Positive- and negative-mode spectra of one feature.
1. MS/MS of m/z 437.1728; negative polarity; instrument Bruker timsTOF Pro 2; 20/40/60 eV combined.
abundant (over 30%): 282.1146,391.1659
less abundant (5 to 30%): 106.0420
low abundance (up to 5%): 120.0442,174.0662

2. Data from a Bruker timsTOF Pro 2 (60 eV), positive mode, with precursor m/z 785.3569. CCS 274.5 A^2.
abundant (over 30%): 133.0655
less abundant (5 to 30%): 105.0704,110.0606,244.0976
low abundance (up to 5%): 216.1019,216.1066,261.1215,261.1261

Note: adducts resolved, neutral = 392.1746 from 437.1728 as [M+HCOO]-; 392.1748 from 785.3569 as [2M+H]+.
Anyone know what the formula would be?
C23H24N2O4
Assign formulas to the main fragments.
from the [M+HCOO]- precursor, 391.1659 C23H23N2O4-; 282.1146 C17H16NO3-; 106.0420 C7H6O-
Write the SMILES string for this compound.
c1ccc2c(c1)C(NC(=O)Cc1ccc(OCc3c(C)noc3C)cc1)CCO2
